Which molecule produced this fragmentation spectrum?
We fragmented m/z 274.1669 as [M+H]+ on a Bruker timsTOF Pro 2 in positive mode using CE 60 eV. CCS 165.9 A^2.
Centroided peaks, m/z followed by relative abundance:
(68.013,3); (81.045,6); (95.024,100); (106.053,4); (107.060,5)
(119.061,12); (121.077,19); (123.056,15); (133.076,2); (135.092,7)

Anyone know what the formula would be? C14H19N5O
Report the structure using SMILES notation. CCn1cc(C(=O)NCC2CCn3ccnc3C2)cn1
